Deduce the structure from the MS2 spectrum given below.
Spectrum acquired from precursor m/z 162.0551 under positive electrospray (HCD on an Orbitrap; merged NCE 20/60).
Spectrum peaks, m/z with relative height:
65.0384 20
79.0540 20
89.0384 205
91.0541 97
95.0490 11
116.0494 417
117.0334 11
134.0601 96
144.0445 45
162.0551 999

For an [M+H]+ ion, the uncharged species has mass 162.0551 - 1.0073 = 161.0478 Da.
Single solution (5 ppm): C9H7NO2, +0.9 ppm, RDBE 7.
My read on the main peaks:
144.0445 C9H6NO+, loss of water (H2O)
134.0601 C8H8NO+, loss of carbon monoxide (CO)
116.0494 C8H6N+, loss of CH2O2
Fragment-to-structure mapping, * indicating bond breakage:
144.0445 *c1cccc2c(=O)[nH]ccc12
State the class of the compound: Organoheterocyclic compounds > Isoquinolines and derivatives
These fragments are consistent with 1,5-isoquinolinediol, C9H7NO2 (O=c1[nH]ccc2c(O)cccc12).
